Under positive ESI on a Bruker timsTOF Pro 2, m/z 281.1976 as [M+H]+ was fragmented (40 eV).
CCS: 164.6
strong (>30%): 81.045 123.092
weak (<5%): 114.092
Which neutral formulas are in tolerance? C14H24N4O2 (+1.4 ppm), C13H29ClN2O2 (-5.1 ppm), C13H28O6 (+6.2 ppm); 6 CHNOPSFCl formulas within 10 ppm. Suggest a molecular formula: C14H24N4O2. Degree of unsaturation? 5. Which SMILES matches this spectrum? COCC1(C(N)=O)CCCN1Cc1ccn(C(C)C)n1.
